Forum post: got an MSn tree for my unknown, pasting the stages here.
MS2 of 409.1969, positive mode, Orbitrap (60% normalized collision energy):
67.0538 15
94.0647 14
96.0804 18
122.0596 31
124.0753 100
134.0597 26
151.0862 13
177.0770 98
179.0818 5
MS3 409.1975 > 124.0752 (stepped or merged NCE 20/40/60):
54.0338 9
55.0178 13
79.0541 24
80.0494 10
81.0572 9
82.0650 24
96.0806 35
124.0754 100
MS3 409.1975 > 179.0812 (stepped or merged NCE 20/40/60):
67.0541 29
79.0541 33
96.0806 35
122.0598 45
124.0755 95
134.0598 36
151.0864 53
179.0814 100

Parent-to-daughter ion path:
C21H25N6O3+ -(C14H15N5O2)-> C7H10NO+
C21H25N6O3+ -(C12H14N4O)-> C9H11N2O2+
1. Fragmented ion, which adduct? [M+H]+
2. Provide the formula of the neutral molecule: C21H24N6O3
3. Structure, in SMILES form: Cn1cc(-c2cnc(OC3CCN(C(=O)c4noc5c4CCCC5)CC3)nc2)cn1
